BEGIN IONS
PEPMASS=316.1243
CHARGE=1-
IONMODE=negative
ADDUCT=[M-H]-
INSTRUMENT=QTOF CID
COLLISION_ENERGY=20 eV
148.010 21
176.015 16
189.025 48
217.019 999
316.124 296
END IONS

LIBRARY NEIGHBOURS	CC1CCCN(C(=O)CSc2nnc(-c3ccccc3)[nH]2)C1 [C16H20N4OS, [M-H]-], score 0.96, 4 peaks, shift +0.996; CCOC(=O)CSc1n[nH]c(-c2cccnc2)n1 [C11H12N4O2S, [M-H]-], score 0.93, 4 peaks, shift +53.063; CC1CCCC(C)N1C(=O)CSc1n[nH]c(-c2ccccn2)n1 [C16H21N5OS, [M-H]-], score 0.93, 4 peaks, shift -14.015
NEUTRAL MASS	317.1310
FORMULA	C15H19N5OS
RDBE	9
GROUPS	amide, thioether, pyridine, piperidine
SMILES	CC1CCCCN1C(=O)CSc1n[nH]c(-c2ccccn2)n1
